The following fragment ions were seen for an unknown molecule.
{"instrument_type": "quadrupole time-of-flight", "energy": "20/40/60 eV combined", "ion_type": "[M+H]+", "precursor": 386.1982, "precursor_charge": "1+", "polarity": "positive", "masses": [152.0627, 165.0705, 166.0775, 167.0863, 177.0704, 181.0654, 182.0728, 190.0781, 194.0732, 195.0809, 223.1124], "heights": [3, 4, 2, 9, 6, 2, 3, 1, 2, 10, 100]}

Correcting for [M+H]+, the parent compound comes out at 386.1982 - 1.0073 = 385.1909 Da.
At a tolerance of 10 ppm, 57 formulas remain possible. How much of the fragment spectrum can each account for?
C20H24FN5O2 -1.2 ppm, 98%
C23H23N5O +1.7 ppm, 98%
C22H27NO5 +5.2 ppm, 98%
Tie-break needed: C23H23N5O = C22H27NO5 on fragment coverage. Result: C23H23N5O (+1.7 ppm, RDBE 15).
Peak-by-peak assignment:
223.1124 C16H15O+, loss of C7H9N5
195.0809 C14H11O+, loss of C9H13N5
177.0704 C14H9+, loss of C9H15N5O
167.0863 C13H11+, loss of C10H13N5O
165.0705 C13H9+, loss of C10H15N5O
Cleaved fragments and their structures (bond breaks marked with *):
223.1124 *C(c1ccccc1)c1ccc2c(c1)CCCO2
The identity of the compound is CCn1cnc2c(NC(c3ccccc3)c3ccc4c(c3)CCCO4)ncnc21, formula C23H23N5O.
